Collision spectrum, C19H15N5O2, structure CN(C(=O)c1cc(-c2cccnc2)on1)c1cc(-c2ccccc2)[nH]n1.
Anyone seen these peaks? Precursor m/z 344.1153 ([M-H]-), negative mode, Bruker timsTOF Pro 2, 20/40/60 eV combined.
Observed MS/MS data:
strong (>30%): 316.109
medium (5-30%): 145.041 344.115 273.103 288.114
weak (<5%): 103.030 287.094 181.064
Collision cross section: 180.0
